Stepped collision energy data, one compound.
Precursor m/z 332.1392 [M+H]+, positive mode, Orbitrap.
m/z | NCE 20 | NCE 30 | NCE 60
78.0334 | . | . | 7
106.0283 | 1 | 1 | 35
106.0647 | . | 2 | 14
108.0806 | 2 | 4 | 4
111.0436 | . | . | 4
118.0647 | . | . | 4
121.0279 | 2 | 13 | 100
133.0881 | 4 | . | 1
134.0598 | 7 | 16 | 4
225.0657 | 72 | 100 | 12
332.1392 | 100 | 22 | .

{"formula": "C20H17N3O2", "smiles": "CN(C(=O)c1ccc(NC(=O)c2ccncc2)cc1)c1ccccc1"}
